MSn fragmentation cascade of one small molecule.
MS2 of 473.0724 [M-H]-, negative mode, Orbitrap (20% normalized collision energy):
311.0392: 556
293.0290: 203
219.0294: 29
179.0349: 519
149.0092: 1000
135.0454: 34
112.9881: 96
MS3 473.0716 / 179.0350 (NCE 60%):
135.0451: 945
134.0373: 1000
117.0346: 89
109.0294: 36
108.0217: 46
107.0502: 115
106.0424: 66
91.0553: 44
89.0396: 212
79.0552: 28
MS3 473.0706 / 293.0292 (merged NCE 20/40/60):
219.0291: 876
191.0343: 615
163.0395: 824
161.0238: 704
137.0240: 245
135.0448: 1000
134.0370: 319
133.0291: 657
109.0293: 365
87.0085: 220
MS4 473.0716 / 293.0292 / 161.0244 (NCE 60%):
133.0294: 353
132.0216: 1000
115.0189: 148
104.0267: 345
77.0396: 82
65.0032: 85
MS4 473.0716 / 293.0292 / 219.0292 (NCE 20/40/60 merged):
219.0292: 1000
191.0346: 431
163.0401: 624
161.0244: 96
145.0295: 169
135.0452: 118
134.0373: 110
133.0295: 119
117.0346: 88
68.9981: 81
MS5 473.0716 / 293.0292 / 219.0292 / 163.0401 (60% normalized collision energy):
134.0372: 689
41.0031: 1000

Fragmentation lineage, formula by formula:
C22H17O12-, minus C13H10O8 gives C9H7O4-
C22H17O12-, minus C9H8O4 gives C13H9O8-, minus C4H4O5 gives C9H5O3-
C22H17O12-, minus C9H8O4 gives C13H9O8-, minus C2H2O3 gives C11H7O5-, minus C2O2 gives C9H7O3-
1. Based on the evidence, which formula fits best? C22H18O12
2. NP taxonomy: Shikimates and Phenylpropanoids / Phenylpropanoids (C6-C3) / Cinnamic acids and derivatives
3. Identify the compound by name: Chicoric acid
4. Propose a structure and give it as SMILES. O=C(C=Cc1ccc(O)c(O)c1)OC(C(=O)O)C(OC(=O)C=Cc1ccc(O)c(O)c1)C(=O)O
